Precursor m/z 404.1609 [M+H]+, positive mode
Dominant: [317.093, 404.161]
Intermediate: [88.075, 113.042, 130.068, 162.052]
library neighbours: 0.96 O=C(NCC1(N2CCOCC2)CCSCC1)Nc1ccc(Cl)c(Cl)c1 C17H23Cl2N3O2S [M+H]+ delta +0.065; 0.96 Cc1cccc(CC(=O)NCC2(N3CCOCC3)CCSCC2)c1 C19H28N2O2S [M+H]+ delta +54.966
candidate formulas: C16H27ClN5O3P (-0.9 ppm), C18H24F3N3O2S (-1.3 ppm), C13H30N3O7PS (-1.4 ppm), C19H28F2NO2PS (-2.5 ppm), C18H21F4N3O3 (+4.3 ppm); 63 CHNOPSFCl formulas within 5 ppm
formula: C18H24F3N3O2S
fragments: 317.093 C14H16F3N2OS+; 162.052 C7H7F3N+; 130.068 C6H12NS+; 113.042 C6H9S+; 88.075 C4H10NO+
smiles: N(C(=O)NCC1(N2CCOCC2)CCSCC1)c1ccccc1C(F)(F)F
instrument: Orbitrap ID-X
collision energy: NCE 20%
